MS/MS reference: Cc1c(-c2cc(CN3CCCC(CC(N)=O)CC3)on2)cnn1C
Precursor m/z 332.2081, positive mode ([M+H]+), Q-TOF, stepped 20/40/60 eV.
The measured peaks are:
109.0771 / 411 | 112.1134 / 250 | 167.0799 / 244 | 196.1455 / 736 | 289.2008 / 250 | 314.1997 / 245 | 332.2070 / 999
